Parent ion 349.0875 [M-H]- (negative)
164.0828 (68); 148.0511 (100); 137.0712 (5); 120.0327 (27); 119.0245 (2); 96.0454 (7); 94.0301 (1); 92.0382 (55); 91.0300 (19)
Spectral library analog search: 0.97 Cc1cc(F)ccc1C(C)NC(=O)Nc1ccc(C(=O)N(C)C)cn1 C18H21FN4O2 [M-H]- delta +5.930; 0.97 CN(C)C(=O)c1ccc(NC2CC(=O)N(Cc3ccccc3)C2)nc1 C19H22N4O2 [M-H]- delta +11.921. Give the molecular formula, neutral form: C16H16ClFN4O2. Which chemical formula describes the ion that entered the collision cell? C16H15ClFN4O2-. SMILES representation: c1cc(C(=O)N(C)C)cnc1NC(=O)NCc1ccc(F)c(Cl)c1. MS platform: Bruker timsTOF Pro 2. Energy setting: 60 eV. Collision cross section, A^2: 189.9.
